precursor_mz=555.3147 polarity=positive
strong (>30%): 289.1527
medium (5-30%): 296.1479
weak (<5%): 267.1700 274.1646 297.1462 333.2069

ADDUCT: [2M+Na]+
NEUTRAL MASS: 266.1630
FORMULA: C14H22N2O3
PRECURSOR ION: C28H44N4NaO6+
INSTRUMENT: Bruker timsTOF Pro 2
COLLISION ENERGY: 20 eV
CCS: 291.3
